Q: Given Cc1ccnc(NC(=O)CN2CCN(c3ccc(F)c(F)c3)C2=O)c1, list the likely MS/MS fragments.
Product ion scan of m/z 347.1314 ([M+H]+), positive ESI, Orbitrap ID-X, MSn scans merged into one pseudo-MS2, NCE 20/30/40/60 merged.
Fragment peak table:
strong (>30%): 211.0677 56.0494
medium (5-30%): 347.1309 239.0625 140.0306
weak (<5%): 109.0759 44.0495 183.0729 63.0229 141.0258 166.0463 121.0759
